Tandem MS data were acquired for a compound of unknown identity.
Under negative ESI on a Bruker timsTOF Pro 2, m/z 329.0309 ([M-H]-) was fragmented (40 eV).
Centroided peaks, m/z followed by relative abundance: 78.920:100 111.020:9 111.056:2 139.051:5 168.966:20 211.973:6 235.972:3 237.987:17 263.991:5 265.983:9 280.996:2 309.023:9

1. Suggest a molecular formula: C13H16BrFN2O2
2. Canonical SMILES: Cc1cc(Br)ccc1C(=O)NC(C)C(=O)NCCF
3. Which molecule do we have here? 2-[(4-bromo-2-methylphenyl)formamido]-N-(2-fluoroethyl)propanamide
